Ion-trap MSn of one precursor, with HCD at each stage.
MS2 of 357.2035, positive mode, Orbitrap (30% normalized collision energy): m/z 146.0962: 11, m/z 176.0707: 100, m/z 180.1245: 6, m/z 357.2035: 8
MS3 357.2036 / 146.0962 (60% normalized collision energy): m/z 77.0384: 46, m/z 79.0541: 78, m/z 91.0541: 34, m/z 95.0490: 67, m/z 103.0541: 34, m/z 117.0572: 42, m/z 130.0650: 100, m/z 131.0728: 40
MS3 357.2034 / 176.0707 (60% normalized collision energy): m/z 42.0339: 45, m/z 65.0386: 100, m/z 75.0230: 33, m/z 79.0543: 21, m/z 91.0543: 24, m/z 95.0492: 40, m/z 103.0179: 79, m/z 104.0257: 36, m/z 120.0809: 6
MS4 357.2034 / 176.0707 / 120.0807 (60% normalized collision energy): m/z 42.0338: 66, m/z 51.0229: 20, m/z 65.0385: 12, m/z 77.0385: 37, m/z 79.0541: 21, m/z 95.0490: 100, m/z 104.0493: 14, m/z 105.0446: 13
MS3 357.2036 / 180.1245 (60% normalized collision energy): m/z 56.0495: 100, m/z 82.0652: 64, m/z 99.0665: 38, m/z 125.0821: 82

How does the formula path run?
C18H25N6O2+, minus C8H13N5O2 gives C10H12N+
C18H25N6O2+, minus C8H15N5 gives C10H10NO2+, minus C2O2 gives C8H10N+
C18H25N6O2+, minus C10H11NO2 gives C8H14N5+
{"adduct": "[M+H]+", "formula": "C18H24N6O2", "smiles": "CN(C)C(=O)c1ccc(C(=O)N2CCC(c3nc(N)n(C)n3)CC2)cc1"}
